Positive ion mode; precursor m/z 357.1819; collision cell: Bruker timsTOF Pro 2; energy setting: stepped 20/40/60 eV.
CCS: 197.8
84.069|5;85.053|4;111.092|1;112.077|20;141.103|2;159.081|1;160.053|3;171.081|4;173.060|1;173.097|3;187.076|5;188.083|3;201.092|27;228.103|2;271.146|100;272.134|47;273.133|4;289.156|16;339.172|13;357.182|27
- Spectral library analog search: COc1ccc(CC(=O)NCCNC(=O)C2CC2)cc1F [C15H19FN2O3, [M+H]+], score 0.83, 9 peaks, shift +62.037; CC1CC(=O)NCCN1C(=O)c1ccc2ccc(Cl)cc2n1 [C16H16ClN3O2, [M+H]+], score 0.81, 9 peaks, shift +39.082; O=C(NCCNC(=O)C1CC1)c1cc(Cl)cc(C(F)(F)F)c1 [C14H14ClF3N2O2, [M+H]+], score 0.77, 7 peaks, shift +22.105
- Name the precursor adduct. [M+H]+
- Which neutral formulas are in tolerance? C13H21F5N6 (-0.5 ppm), C20H30ClFS (+1.5 ppm), C20H24N2O4 (+2.9 ppm), C16H28F3O3P (+5.1 ppm); 58 CHNOPSFCl formulas within 10 ppm
- Suggest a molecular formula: C20H24N2O4
- Report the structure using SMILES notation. O=C(COc1ccc2oc3c(c2c1)CCCC3)NCCNC(=O)C1CC1
- So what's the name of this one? N-[2-(cyclopropylformamido)ethyl]-2-{8-oxatricyclo[7.4.0.0,2,7]trideca-1(9),2,4,6-tetraen-4-yloxy}acetamide
